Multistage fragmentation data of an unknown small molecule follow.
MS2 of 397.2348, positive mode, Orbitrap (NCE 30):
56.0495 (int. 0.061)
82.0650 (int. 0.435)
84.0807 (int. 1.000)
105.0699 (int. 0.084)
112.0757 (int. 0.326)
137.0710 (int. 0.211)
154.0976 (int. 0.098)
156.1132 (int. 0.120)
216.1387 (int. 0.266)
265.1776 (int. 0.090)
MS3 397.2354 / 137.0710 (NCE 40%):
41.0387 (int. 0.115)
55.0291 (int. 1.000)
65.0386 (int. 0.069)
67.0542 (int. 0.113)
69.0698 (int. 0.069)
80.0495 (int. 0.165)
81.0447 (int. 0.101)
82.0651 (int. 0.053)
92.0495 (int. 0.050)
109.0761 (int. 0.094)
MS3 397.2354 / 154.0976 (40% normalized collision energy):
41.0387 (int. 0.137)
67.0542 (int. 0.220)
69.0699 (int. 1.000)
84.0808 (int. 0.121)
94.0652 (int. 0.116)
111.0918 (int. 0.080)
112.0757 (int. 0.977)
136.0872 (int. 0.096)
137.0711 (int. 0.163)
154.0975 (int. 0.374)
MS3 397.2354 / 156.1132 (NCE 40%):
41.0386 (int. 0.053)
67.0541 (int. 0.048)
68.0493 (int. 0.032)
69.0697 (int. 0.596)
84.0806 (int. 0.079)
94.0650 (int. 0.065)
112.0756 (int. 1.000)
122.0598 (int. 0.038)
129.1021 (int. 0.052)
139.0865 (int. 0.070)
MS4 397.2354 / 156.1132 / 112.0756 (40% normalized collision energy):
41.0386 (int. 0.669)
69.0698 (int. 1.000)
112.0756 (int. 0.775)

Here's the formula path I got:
C21H29N6O2+, minus C14H20N4O gives C7H9N2O+
adduct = [M+H]+
formula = C21H28N6O2
smiles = O=C(NC1CCN(C(=O)CCc2ccccc2)CC1)C1CCc2nnnn2CC1
